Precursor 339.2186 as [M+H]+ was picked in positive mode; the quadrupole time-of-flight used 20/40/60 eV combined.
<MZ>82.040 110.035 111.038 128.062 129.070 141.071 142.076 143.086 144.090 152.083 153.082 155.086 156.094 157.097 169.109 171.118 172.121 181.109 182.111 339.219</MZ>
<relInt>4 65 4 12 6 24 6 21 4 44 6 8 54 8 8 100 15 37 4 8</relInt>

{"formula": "C20H26N4O", "smiles": "Cc1cc(C)cc(C2=CCN(C(=O)Nc3ccn(C(C)C)n3)CC2)c1", "name": "4-(3,5-dimethylphenyl)-N-[1-(propan-2-yl)-1H-pyrazol-3-yl]-1,2,3,6-tetrahydropyridine-1-carboxamide"}
